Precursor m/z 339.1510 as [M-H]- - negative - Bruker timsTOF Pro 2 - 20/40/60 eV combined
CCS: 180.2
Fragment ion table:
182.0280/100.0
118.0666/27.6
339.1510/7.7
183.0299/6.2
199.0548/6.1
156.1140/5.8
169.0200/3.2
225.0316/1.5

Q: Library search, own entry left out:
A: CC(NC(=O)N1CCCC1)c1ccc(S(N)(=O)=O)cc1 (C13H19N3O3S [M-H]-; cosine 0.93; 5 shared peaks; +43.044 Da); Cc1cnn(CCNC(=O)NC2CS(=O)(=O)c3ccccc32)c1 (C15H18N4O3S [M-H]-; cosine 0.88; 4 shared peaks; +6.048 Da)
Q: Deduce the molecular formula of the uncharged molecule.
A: C15H24N4O3S
Q: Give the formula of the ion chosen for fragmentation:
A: C15H23N4O3S-
Q: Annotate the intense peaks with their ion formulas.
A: 199.0548 C8H11N2O2S-; 182.0280 C8H8NO2S-; 118.0666 C8H8N-
Q: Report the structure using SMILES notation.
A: CN1CCCC(NC(=O)NCCc2ccc(S(N)(=O)=O)cc2)C1
Q: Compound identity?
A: 3-(1-methylpiperidin-3-yl)-1-[2-(4-sulfamoylphenyl)ethyl]urea
